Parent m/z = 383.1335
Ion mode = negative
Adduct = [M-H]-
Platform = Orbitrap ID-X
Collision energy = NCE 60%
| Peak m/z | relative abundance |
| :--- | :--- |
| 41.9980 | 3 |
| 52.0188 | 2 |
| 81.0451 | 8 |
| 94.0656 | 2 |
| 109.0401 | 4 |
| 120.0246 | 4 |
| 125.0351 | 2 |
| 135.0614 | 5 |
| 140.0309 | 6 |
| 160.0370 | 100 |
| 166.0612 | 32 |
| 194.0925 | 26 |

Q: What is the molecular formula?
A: C17H19F3N4O3
Q: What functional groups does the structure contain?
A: amide, imide, tertiary amine, urea, benzene ring, piperidine, trifluoromethyl
Q: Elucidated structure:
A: CN1C(=O)NC2(CCN(CC(=O)Nc3ccccc3C(F)(F)F)CC2)C1=O
